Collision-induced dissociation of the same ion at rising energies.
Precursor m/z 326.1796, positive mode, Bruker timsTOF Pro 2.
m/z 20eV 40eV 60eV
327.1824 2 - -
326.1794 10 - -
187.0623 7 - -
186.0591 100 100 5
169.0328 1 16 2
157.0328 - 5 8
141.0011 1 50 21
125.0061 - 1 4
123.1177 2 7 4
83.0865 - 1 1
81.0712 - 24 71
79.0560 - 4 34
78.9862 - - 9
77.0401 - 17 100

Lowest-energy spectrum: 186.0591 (C8H12NO2S+) on top. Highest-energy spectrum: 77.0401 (C6H5+) on top.
1. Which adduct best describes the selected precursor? [M+H]+
2. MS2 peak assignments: 186.0591 C8H12NO2S+, 169.0328 C8H9O2S+, 141.0011 C6H5O2S+, 81.0712 C6H9+, 77.0401 C6H5+
3. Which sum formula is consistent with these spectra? C17H27NO3S
4. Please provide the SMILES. CC(CO)(NCCS(=O)(=O)c1ccccc1)C1CCCCC1
5. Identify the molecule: 2-{[2-(benzenesulfonyl)ethyl]amino}-2-cyclohexylpropan-1-ol
